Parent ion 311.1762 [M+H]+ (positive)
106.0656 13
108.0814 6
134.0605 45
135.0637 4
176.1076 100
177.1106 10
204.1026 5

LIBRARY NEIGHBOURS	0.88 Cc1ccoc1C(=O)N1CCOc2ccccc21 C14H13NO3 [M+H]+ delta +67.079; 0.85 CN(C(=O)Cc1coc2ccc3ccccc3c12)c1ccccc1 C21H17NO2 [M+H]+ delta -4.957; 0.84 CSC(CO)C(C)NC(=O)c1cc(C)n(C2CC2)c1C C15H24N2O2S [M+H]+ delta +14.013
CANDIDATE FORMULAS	C19H22N2O2 (+2.6 ppm), C15H28ClFO3 (-7.0 ppm), C16H26N2O2S (-8.3 ppm), C12H27FN4S2 (+9.0 ppm), C13H27ClN2O4 (+9.6 ppm); 25 CHNOPSFCl formulas within 10 ppm
FORMULA	C19H22N2O2
FRAGMENTS	204.1026 C12H14NO2+, 176.1076 C11H14NO+, 134.0605 C8H8NO+, 108.0814 C7H10N+, 106.0656 C7H8N+
NAME	N,N'-dimethyl-N,N'-diphenylpentanediamide
SMILES	CN(C(=O)CCCC(=O)N(C)c1ccccc1)c1ccccc1
INSTRUMENT	Bruker timsTOF Pro 2
COLLISION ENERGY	40 eV
CCS	176.7
